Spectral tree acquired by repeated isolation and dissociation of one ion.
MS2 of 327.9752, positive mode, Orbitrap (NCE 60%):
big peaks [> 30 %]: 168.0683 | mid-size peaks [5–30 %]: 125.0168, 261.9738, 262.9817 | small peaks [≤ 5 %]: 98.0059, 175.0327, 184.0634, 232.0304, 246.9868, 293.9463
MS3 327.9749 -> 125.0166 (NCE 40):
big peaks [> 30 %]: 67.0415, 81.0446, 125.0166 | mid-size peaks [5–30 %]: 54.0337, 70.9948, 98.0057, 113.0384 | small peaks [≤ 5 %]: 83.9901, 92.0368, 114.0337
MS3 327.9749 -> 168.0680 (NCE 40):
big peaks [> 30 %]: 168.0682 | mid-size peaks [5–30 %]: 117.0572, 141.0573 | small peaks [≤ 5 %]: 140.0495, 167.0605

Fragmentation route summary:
C11H11BrN3O2S+ -(BrH3NO2S)-> C11H8N2+
Question: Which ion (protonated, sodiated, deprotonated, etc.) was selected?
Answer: [M+H]+
Question: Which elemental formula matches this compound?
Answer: C11H10BrN3O2S
Question: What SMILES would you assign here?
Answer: NS(=O)(=O)c1cnccc1Nc1cccc(Br)c1
